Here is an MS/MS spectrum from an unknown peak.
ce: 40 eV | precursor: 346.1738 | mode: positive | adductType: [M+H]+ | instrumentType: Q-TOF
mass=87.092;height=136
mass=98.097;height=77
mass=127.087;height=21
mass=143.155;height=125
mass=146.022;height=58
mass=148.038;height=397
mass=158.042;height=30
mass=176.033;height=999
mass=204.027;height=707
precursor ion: C16H23F3N3O2+
fragments: 204.027 C8H5F3NO2+, 176.033 C7H5F3NO+, 148.038 C6H5F3N+
formula: C16H22F3N3O2
rdbe: 6
groups: amide; tertiary amine; pyridine; pyrrolidine; trifluoromethyl
smiles: c1(=O)c(C(F)(F)F)cccn1CC(=O)N1CC(CC)C(N(C)C)C1
